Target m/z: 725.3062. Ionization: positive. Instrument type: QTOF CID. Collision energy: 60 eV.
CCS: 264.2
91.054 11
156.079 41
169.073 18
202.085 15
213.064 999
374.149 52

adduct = [2M+Na]+
neutral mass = 351.1583
formula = C20H21N3O3
fragments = 156.079 C9H11NNa+
smiles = CC(C(=O)O)N(Cc1ccccc1)C(=O)Cc1nn(C)c2ccccc12
